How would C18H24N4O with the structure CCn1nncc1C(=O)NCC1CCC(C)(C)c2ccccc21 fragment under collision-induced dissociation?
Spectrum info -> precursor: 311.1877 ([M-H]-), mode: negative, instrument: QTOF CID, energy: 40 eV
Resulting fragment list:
| Product m/z | Relative |
| :--- | :--- |
| 68.0491 | 96 |
| 96.0554 | 81 |
| 247.1702 | 10 |
| 283.1551 | 100 |
